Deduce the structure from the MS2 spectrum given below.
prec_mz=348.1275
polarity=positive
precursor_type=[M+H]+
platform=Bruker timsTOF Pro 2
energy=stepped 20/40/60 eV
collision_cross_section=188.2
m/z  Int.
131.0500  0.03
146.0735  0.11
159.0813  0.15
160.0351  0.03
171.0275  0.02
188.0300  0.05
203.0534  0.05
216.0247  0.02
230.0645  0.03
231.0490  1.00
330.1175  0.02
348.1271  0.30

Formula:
C18H21NO4S
What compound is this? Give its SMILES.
c1cc(-c2cc(C(=O)NC3(CO)CCOC3)sc2C)ccc1OC
Any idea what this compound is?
N-[3-(hydroxymethyl)oxolan-3-yl]-4-(4-methoxyphenyl)-5-methylthiophene-2-carboxamide
